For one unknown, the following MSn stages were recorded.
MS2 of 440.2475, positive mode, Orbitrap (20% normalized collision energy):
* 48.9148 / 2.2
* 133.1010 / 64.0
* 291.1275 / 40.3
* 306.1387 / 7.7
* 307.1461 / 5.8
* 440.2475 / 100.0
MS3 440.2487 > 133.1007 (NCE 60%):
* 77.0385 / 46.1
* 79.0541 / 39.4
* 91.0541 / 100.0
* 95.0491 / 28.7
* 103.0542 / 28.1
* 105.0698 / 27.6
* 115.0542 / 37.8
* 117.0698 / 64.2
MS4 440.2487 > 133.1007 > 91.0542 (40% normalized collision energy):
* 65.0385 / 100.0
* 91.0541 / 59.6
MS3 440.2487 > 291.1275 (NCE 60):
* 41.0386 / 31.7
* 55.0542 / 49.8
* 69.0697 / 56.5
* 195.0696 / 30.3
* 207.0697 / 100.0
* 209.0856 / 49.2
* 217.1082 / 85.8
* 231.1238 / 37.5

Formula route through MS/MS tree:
C24H34N5OS+ -(C14H21N5OS)-> C10H13+ -(C3H6)-> C7H7+
C24H34N5OS+ -(C10H15N)-> C14H19N4OS+
Which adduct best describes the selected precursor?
[M+H]+
Elemental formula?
C24H33N5OS
Propose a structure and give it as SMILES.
Cc1cc(C)c(CNC(=O)C2CCN(c3cnc(N4CCSCC4)nc3)CC2)c(C)c1
Which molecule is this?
1-[2-(THIOMORPHOLIN-4-YL)PYRIMIDIN-5-YL]-N-[(2,4,6-TRIMETHYLPHENYL)METHYL]PIPERIDINE-4-CARBOXAMIDE
